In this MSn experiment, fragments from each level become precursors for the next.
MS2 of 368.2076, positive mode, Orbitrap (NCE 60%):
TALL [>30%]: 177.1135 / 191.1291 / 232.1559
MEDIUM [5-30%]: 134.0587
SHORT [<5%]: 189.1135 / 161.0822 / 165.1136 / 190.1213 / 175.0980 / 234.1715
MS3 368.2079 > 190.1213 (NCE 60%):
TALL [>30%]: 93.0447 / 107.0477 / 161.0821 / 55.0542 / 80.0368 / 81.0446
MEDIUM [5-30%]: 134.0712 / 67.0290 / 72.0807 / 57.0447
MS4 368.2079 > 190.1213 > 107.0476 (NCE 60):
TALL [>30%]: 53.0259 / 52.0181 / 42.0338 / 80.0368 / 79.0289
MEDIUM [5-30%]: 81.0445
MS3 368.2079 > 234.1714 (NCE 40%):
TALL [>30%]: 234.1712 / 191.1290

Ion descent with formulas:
C20H26N5O2+ -(C10H12NO2)-> C10H14N4+ -(C5H9N)-> C5H5N3+
C20H26N5O2+ -(C8H6O2)-> C12H20N5+
Adduct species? [M+H]+. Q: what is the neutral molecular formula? C20H25N5O2. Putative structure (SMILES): CCC1CN2C=NC(N3CCN(C(=O)COc4ccccc4)CC3)=CC2=N1. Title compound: 1-(4-{2-ETHYL-2H,3H-IMIDAZO[1,2-C]PYRIMIDIN-7-YL}PIPERAZIN-1-YL)-2-PHENOXYETHAN-1-ONE.
